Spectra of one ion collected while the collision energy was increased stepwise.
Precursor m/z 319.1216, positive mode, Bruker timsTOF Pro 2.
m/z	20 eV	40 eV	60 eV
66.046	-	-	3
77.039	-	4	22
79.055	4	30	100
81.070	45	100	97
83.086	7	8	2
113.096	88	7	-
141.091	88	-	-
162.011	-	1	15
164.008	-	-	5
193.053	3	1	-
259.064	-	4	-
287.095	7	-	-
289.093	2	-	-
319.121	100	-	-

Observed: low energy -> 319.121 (C17H20ClN2O2+) base peak; high energy -> 79.055 (C6H7+) base peak.
Question: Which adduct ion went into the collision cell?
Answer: [M+H]+
Question: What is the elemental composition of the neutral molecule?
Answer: C17H19ClN2O2
Question: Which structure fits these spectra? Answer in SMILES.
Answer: COCCC1(C(=O)Nc2ccc3cccc(Cl)c3n2)CCC1
